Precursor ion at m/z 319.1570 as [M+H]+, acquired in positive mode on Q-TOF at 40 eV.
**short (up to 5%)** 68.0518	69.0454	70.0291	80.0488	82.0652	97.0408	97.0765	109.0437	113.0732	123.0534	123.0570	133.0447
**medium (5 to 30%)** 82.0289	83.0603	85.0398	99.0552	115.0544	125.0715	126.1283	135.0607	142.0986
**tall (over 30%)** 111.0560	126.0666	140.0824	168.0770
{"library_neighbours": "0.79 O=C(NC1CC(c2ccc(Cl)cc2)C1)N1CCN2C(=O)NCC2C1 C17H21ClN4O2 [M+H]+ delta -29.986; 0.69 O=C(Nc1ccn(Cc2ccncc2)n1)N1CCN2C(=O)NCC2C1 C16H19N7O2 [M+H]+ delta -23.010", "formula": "C16H19FN4O2", "fragments": "168.0770 C7H10N3O2+; 142.0986 C6H12N3O+; 140.0824 C6H10N3O+; 135.0607 C9H8F+; 126.0666 C5H8N3O+", "smiles": "O=C(NC1CC1c1ccc(F)cc1)N1CCN2C(=O)NCC2C1", "name": "N-[(1R,2S)-2-(4-fluorophenyl)cyclopropyl]-3-oxo-octahydroimidazo[1,5-a]pyrazine-7-carboxamide"}
